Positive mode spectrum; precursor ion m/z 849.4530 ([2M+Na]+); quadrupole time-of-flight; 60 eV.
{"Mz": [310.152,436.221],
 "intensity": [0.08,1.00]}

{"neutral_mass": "413.2315", "formula": "C23H31N3O4"}
